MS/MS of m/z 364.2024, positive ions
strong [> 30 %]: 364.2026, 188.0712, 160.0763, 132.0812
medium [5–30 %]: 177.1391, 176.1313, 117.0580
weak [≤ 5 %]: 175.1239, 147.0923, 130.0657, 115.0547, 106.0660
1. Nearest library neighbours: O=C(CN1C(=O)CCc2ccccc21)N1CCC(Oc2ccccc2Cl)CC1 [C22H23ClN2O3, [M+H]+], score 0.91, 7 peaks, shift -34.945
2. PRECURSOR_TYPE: [M+H]+
3. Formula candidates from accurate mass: C22H25N3O2 (+1.2 ppm), C14H26F5N3O2 (+1.7 ppm), C19H26FN3O3 (-1.9 ppm), C12H26FN9OS (-3.8 ppm), C15H30N3O5P (+7.8 ppm); 44 CHNOPSFCl formulas within 10 ppm
4. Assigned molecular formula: C22H25N3O2
5. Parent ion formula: C22H26N3O2+
6. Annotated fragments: 188.0712 C11H10NO2+, 160.0763 C10H10NO+, 132.0812 C9H10N+
7. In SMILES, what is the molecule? C1CCCC(c2ccncc2)N(C(=O)CN2C(=O)CCc3ccccc32)C1
8. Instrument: Bruker timsTOF Pro 2
9. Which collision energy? stepped 20/40/60 eV
10. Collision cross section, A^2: 190.9
